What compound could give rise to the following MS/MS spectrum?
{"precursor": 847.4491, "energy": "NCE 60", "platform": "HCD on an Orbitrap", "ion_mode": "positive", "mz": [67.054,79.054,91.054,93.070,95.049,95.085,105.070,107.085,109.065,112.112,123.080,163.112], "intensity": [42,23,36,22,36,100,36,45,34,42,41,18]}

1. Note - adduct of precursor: [M+H]+
2. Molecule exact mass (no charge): 846.4415
3. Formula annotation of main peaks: 112.112 C7H14N+, 107.085 C8H11+, 95.085 C7H11+, 93.070 C7H9+, 79.054 C6H7+, 67.054 C5H7+
4. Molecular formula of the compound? C46H62N4O11
5. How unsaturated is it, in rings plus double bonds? 18
6. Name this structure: rifabutin
7. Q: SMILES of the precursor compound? C1(C)C(O)C(C)C(O)C(C)C=CC=C(C)C(=O)Nc2c(O)c3c(O)c(C)c4c(c3c3c2=NC2(CCN(CC(C)C)CC2)N=3)C(=O)C(C)(OC=CC(OC)C(C)C1OC(C)=O)O4
